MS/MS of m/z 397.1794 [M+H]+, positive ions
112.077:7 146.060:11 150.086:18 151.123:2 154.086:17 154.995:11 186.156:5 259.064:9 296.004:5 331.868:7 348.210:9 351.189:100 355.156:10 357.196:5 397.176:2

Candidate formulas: C19H28N2O5S (+0.6 ppm), C20H29O6P (+4.9 ppm), C16H24N6O6 (-9.1 ppm); 111 CHNOPSFCl formulas within 10 ppm. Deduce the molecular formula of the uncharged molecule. C19H28N2O5S. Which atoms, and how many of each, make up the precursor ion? C19H29N2O5S+. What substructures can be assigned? carboxylic acid; amide; sulfonamide; benzene ring; pyrrolidine. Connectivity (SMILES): CCN(CC)S(=O)(=O)c1ccc(CCC(=O)N2CCC(C)(C(=O)O)C2)cc1. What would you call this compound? 1-{3-[4-(diethylsulfamoyl)phenyl]propanoyl}-3-methylpyrrolidine-3-carboxylic acid. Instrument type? Bruker timsTOF Pro 2. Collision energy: stepped 20/40/60 eV. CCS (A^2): 211.9.
